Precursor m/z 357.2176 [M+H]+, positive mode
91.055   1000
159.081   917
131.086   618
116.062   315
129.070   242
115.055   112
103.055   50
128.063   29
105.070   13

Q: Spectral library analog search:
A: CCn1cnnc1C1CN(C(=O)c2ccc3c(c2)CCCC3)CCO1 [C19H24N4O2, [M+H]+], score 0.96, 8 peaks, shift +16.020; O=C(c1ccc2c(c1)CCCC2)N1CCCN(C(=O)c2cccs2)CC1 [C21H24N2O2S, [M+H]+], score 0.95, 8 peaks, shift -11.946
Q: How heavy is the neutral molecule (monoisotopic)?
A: 356.2100
Q: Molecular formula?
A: C21H28N2O3
Q: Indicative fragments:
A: 91.055 = benzyl/tropylium
Q: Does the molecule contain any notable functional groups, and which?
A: amide; benzene ring; piperidine
Q: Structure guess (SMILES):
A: NC(=O)C1CCOC1C1CCN(C(=O)c2ccc3c(c2)CCCC3)CC1
Q: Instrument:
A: Bruker timsTOF Pro 2
Q: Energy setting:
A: 60 eV
Q: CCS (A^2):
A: 192.5
